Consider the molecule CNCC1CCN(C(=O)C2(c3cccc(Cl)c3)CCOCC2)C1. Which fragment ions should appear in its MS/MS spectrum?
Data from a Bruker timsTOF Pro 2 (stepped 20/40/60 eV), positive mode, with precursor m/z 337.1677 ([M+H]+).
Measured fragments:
strong (>30%): 337.169 [C18H26ClN2O2+] 195.058 [C11H12ClO+]
medium (5-30%): 125.016 [C7H6Cl+] 165.047 [C10H10Cl+] 130.079 [C10H10+] 177.047 [C11H10Cl+] 151.032 [C9H8Cl+] 139.032 [C8H8Cl+] 129.071 [C10H9+] 142.079 [C11H10+] 137.016 [C8H6Cl+] 115.055 [C9H7+]
